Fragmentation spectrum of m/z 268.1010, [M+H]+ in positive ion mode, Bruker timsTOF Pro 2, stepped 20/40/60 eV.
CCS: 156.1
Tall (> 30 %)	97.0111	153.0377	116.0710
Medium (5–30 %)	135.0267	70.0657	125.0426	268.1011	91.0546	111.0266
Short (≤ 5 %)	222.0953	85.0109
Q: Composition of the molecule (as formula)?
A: C13H17NO3S
Q: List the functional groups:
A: carboxylic acid, amide, pyrrolidine, thiophene
Q: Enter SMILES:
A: O=C(O)C1CCCN1C(=O)CCCc1cccs1
